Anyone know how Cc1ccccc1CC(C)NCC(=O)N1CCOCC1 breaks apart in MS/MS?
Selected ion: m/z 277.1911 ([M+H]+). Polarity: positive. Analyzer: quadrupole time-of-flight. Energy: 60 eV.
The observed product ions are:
strong (>30%): 105.0703
medium (5-30%): 77.0388 79.0547 103.0547
weak (<5%): 88.0760 91.0546
CCS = 169.2
